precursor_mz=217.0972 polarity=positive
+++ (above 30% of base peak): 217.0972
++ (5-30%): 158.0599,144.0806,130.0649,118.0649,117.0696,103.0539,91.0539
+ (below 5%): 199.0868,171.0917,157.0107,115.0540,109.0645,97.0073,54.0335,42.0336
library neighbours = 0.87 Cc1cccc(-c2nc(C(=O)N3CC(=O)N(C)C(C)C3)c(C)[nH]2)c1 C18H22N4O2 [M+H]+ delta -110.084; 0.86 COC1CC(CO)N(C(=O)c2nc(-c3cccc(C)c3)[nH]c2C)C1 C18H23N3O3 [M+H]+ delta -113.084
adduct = [M+H]+
formula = C12H12N2O2
fragments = 91.0539 C7H7+
groups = carboxylic acid, benzene ring, imidazole
name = 5-methyl-2-(3-methylphenyl)-1H-imidazole-4-carboxylic acid
smiles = Cc1cccc(-c2nc(C(=O)O)c(C)[nH]2)c1
instrument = Orbitrap ID-X
collision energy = merged NCE 20/60
